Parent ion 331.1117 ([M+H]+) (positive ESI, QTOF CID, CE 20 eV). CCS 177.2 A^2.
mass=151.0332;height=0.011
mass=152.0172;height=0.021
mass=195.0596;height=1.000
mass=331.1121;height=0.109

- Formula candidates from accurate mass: C7H14ClF3N10 (+0.2 ppm), C17H18N2O3S (+1.8 ppm), C9H17ClF2N6O3 (+7.7 ppm), C9H16F6N2O4 (+9.1 ppm); 74 CHNOPSFCl formulas within 10 ppm
- Assigned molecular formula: C17H18N2O3S
- Total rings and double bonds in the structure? 10
- Identify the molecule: 4-(2-cyclopropyl-1,3-thiazole-4-carbonyl)-7-methoxy-2,3,4,5-tetrahydro-1,4-benzoxazepine
- Predicted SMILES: COc1ccc2c(c1)CN(C(=O)c1csc(C3CC3)n1)CCO2
